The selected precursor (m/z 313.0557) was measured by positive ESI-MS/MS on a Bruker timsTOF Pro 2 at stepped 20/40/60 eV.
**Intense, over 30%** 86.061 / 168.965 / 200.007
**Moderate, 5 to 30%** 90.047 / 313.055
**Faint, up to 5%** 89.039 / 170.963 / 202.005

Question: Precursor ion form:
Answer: [M+H]+
Question: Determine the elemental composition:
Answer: C13H17BrN2O2
Question: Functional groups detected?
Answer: amide; secondary amine; benzene ring; morpholine; aryl bromide
Question: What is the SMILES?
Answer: CN(Cc1ccccc1Br)C(=O)C1COCCN1
Question: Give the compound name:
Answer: N-[(2-bromophenyl)methyl]-N-methylmorpholine-3-carboxamide
